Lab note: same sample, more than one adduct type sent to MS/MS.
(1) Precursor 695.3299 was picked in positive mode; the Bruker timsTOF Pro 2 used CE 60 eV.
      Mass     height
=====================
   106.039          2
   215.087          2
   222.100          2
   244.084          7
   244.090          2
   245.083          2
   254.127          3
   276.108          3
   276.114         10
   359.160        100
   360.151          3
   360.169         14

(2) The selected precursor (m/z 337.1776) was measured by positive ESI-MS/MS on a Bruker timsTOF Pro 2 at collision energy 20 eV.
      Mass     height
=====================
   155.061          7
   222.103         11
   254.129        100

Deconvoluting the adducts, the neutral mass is 336.1703 from 695.3299 as [2M+Na]+, 336.1703 from 337.1776 as [M+H]+.
Give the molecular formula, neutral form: C18H20N6O
Fragment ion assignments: from the [2M+Na]+ precursor, 359.160 C18H20N6NaO+, 244.084 C14H11N3Na+
Suggested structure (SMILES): COC1CC(c2nncn2C)N(Cc2cn3ccccc3c2C#N)C1
